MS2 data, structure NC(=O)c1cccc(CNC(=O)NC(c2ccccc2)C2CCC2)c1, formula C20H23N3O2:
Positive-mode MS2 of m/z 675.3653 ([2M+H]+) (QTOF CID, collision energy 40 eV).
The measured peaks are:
5-30%: 91.0548 [C7H7+] 145.1016 [C11H13+] 194.0928 [C9H12N3O2+] 321.1606 [C20H21N2O2+] | >30%: 177.0663 [C9H9N2O2+]
Collision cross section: 250.4
